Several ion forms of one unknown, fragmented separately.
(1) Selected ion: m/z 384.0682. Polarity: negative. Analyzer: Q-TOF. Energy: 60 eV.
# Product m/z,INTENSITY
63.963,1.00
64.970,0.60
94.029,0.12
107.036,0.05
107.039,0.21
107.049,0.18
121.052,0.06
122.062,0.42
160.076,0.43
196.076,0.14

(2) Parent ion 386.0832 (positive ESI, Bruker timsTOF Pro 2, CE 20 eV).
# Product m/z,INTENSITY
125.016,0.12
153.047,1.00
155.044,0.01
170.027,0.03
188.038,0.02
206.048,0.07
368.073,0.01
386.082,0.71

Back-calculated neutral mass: 385.0755 from 384.0682 as [M-H]-, 385.0759 from 386.0832 as [M+H]+.
1. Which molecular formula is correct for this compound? C17H20ClNO5S
2. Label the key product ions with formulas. from the [M+H]+ precursor, 206.048 C7H12NO4S+; 153.047 C9H10Cl+; 125.016 C7H6Cl+
3. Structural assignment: CC(C)(C(=O)N1CC2(C1)C(C(=O)O)CCS2(=O)=O)c1ccccc1Cl
